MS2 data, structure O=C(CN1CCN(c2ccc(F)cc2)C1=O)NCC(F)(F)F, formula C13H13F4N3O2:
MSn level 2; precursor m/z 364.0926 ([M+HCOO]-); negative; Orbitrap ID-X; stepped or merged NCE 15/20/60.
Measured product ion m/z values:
41.998:5[CNO-] 44.998:4 68.995:5[CF3-] 82.029:7[C4H4NO-] 103.995:4[C3F2NO-] 161.016:9 161.052:8 179.062:5 180.014:6 181.022:4 207.039:4 318.087:100
